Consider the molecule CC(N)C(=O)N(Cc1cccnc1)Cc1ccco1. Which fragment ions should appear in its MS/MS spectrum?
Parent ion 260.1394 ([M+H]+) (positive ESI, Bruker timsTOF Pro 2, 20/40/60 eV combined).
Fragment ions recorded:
strong (>30%): 81.0338 [C5H5O+]
medium (5-30%): 93.0579 [C6H7N+] 94.0656 [C6H8N+] 189.1033 [C11H13N2O+] 260.1401 [C14H18N3O2+]
weak (<5%): 92.0503 [C6H6N+] 96.0453 [C5H6NO+] 124.0755 [C7H10NO+] 135.0556 [C7H7N2O+] 180.1134 [C9H14N3O+]
CCS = 158.7
